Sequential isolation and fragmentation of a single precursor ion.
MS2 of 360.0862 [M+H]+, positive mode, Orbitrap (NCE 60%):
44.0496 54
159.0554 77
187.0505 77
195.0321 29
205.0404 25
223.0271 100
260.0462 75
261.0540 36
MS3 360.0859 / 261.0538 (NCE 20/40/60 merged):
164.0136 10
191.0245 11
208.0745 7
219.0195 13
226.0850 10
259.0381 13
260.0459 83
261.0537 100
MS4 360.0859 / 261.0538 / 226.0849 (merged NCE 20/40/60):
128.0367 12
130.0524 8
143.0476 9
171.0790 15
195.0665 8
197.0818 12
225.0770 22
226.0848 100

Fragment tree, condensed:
C16H15ClN5O3+, minus C4H5NO2 gives C12H10ClN4O+, minus Cl gives C12H10N4O+
- What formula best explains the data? C16H14ClN5O3
- Elucidated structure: NC(=O)c1ccc(NC(=O)c2ccc(Cl)c(N3CCNC3=O)c2)cn1
- Which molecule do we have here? 5-[4-chloro-3-(2-oxoimidazolidin-1-yl)benzamido]pyridine-2-carboxamide
